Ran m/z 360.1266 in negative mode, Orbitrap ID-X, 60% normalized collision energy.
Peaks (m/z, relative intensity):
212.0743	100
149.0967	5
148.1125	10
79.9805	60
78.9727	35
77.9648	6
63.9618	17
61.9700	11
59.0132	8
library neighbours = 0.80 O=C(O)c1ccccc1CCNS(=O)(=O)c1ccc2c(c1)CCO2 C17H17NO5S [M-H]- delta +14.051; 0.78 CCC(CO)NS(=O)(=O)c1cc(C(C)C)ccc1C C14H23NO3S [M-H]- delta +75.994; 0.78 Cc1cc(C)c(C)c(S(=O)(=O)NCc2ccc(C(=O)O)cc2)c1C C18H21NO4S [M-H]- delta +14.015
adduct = [M-H]-
formula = C19H23NO4S
diagnostic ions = 59.0132 = acetate or sugar cross-ring ion
smiles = CCc1ccc(CC)c(S(=O)(=O)NC(CC(=O)O)c2ccccc2)c1
